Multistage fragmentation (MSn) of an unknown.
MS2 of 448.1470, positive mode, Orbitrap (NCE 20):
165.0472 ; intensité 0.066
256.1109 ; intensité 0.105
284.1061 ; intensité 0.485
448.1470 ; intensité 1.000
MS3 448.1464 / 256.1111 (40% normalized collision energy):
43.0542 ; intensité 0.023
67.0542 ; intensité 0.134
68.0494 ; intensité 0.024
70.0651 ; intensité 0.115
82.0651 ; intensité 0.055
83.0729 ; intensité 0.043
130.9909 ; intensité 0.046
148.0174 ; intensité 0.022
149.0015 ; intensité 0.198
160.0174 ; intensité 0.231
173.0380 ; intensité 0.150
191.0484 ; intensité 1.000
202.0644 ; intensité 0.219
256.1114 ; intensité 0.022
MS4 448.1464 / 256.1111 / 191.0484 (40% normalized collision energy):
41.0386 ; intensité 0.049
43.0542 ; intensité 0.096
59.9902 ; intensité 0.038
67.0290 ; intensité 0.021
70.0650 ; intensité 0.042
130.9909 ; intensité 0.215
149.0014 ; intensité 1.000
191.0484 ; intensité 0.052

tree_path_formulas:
C20H26N5O3S2+, minus C9H8N2OS gives C11H18N3O2S+
ADDUCT	[M+H]+
FORMULA	C20H25N5O3S2
NAME	N-(6-METHYL-1,3-BENZOTHIAZOL-2-YL)-1-{[1-(PROPAN-2-YL)-1H-IMIDAZOL-4-YL]SULFONYL}PIPERIDINE-4-CARBOXAMIDE
SMILES	Cc1ccc2nc(NC(=O)C3CCN(S(=O)(=O)c4cn(C(C)C)cn4)CC3)sc2c1
